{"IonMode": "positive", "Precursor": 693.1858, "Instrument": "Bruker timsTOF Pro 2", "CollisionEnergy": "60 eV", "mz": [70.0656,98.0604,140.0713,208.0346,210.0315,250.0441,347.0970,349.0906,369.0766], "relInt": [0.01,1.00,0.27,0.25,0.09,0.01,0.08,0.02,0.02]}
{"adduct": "[2M+H]+", "formula": "C15H17ClF2N2O3", "smiles": "O=C(CC1CCCC(=O)N1)Nc1cccc(Cl)c1OCC(F)F"}
